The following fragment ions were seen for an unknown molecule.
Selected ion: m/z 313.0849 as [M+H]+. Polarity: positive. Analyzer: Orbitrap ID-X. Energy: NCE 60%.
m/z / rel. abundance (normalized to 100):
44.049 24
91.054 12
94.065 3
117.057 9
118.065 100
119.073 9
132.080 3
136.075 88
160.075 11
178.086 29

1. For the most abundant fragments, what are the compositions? 118.065 C8H8N+, 91.054 C7H7+, 44.049 C2H6N+
2. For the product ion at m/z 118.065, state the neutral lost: C5H9NO5S
3. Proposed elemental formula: C13H16N2O5S
4. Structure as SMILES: CC(=O)N1CCc2ccc(S(=O)(=O)N(C)CC(=O)O)cc21
